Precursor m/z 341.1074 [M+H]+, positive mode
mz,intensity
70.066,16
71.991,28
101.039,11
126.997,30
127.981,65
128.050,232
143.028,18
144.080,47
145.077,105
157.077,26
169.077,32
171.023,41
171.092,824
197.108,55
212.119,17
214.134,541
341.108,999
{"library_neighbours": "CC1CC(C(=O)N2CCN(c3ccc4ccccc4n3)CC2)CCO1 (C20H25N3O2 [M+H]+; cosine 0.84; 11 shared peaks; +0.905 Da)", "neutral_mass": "340.0994", "formula": "C17H16N4O2S", "precursor_ion": "C17H17N4O2S+", "fragments": "214.134 C13H16N3+; 197.108 C13H13N2+; 171.092 C11H11N2+; 169.077 C11H9N2+; 145.077 C9H9N2+; 128.050 C9H6N+; 127.981 C4H2NO2S+; 126.997 C4H3N2OS+", "smiles": "O=C(c1csc(=O)[nH]1)N1CCN(c2ccc3ccccc3n2)CC1", "instrument": "Bruker timsTOF Pro 2", "collision_energy": "20/40/60 eV combined", "ccs": "179.2"}
